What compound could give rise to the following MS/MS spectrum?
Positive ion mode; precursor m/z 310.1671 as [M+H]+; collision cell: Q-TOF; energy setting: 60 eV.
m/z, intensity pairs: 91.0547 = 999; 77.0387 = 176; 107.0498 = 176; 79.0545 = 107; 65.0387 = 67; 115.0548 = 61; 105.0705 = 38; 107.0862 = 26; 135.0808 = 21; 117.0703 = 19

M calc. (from [M+H]+): 310.1671 - 1.0073 = 309.1598 Da
Even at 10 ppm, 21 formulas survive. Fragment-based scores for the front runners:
C14H20FN5O2 -0.9 ppm, 100%
C17H19N5O +2.8 ppm, 100%
C16H23NO5 +7.1 ppm, 100%
C16H23NO5 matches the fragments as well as C17H19N5O; still, the formula is C17H19N5O (+2.8 ppm, RDBE 11).
Reading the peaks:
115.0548 C9H7+, loss of C8H13N5O
107.0498 C7H7O+, loss of C10H13N5
105.0705 C8H9+, loss of C9H11N5O
91.0547 C7H7+, loss of C10H13N5O; benzyl/tropylium
79.0545 C6H7+, loss of C11H13N5O
77.0387 C6H5+, loss of C11H15N5O; phenyl
65.0387 C5H5+, loss of C12H15N5O
So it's CCOc1ccccc1CNc1ncnc2c1ncn2C1CC1, which fits C17H19N5O.
